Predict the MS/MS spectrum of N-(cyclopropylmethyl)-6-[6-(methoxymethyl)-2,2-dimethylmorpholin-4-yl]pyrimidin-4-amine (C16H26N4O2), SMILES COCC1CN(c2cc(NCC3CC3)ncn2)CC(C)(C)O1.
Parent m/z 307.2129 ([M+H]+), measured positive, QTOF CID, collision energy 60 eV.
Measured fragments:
- ++, 5-30%: 253.1663 [C12H21N4O2+],147.0672 [C7H7N4+],163.0998 [C8H11N4+],95.0486 [C6H7O+],161.0826 [C8H9N4+],121.0767,207.1240 [C10H15N4O+],137.0829 [C6H9N4+],165.1140 [C8H13N4+],175.0984 [C9H11N4+],109.0640 [C7H9O+],122.0717 [C6H8N3+]
- +++, above 30% of base peak: 123.0675 [C5H7N4+],135.0682 [C6H7N4+],177.1144 [C9H13N4+],149.0839 [C7H9N4+]
CCS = 181.7
